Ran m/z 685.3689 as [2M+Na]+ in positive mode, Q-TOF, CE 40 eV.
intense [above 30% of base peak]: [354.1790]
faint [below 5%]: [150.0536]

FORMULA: C18H25N3O3
FRAGMENTS: 354.1790 C18H25N3NaO3+
GROUPS: carboxylic acid, amide, tertiary amine, aniline nitrogen, benzene ring, piperazine, pyrrolidine
SMILES: Cc1cccc(N2CCN(C(=O)CN3CCCC3C(=O)O)CC2)c1
